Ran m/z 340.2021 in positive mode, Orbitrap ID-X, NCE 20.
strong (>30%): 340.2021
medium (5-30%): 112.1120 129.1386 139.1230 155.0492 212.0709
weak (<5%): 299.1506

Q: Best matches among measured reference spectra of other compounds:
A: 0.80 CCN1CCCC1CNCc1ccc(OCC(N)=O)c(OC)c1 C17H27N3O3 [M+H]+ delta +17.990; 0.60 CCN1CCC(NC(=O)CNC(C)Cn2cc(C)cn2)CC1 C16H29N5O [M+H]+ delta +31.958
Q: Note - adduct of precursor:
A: [M+H]+
Q: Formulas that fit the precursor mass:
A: C20H25N3O2 (+0.4 ppm), C10H23F2N9O2 (+1.6 ppm), C17H29ClF3N (+2.2 ppm); 16 CHNOPSFCl formulas within 5 ppm
Q: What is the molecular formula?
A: C20H25N3O2
Q: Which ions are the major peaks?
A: 212.0709 C13H10NO2+, 155.0492 C11H7O+, 139.1230 C8H15N2+, 129.1386 C7H17N2+, 112.1120 C7H14N+
Q: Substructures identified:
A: amide, tertiary amine, benzene ring, piperidine
Q: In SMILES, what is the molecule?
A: CN1CCC(CNC(=O)CNC(=O)c2ccc3ccccc3c2)CC1
